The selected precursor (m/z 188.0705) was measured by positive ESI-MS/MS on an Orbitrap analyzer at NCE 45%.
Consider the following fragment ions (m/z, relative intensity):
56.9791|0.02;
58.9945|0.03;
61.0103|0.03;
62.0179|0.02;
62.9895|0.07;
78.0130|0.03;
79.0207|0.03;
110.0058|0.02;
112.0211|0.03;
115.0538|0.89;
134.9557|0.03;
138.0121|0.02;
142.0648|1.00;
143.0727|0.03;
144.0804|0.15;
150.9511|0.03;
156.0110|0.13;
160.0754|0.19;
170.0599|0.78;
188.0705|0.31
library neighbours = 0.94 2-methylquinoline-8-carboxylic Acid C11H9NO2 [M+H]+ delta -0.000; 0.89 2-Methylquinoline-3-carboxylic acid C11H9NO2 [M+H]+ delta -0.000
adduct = [M+H]+
formula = C11H9NO2
neutral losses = H2O (water) to 170.0599, CO (carbon monoxide) to 160.0754, CH2O2 (formic acid (or H2O + CO)) to 142.0648
smiles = Cc1c(C(=O)O)cnc2ccccc12
name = 4-methylquinoline-3-carboxylic acid
